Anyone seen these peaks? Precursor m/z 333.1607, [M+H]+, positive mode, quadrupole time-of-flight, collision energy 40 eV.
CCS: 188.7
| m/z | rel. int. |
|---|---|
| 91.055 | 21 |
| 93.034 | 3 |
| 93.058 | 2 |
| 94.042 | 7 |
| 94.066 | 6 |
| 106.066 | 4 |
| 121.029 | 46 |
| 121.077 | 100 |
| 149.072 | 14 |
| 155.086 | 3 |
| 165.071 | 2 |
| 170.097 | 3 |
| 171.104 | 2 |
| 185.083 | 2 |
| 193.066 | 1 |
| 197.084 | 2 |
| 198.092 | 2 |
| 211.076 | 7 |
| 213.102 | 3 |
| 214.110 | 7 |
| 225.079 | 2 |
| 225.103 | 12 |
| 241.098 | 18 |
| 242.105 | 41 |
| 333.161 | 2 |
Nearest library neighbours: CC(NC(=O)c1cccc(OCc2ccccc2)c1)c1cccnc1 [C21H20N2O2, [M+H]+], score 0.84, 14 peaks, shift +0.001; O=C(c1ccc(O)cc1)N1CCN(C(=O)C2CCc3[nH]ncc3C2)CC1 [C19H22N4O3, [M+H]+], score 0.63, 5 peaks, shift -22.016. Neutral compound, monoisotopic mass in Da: 332.1525. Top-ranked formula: C21H20N2O2. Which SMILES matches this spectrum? c1(C)cncc(CNC(=O)c2cccc(OCc3ccccc3)c2)c1.
